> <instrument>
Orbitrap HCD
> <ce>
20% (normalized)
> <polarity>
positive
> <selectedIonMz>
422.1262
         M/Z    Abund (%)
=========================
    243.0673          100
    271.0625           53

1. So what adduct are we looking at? [M+H]+
2. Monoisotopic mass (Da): 421.1186
3. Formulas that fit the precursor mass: C21H16FN5O4 (+0.7 ppm), C14H22F3NO10 (-1.6 ppm), C16H31Cl2FNO2PS (+3.6 ppm); 98 CHNOPSFCl formulas within 5 ppm
4. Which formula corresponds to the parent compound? C21H16FN5O4
5. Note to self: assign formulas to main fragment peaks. 271.0625 C13H8FN4O2+; 243.0673 C12H8FN4O+
6. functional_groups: amide; benzene ring; pyrazole; aryl fluoride
7. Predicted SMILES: O=C(Cn1ncn2nc(-c3ccc(F)cc3)cc2c1=O)Nc1ccc2c(c1)OCCO2
